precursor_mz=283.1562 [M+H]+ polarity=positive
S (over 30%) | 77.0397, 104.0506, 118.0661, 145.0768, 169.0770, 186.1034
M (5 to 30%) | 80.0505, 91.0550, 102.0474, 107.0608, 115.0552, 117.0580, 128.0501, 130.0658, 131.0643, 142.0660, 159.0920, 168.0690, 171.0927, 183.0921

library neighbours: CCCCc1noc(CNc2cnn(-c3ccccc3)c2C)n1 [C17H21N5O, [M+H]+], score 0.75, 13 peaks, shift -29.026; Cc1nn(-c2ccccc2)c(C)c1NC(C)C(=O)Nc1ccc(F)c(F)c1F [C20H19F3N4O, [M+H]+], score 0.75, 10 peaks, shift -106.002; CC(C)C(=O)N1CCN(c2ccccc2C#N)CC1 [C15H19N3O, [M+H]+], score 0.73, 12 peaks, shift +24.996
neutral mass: 282.1481
formula: C16H18N4O
precursor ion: C16H19N4O+
diagnostic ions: 77.0397 = phenyl
smiles: Cc1cc(CNc2c(C)nn(-c3ccccc3)c2C)no1
instrument: Bruker timsTOF Pro 2
collision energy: 60 eV
ccs: 167.1
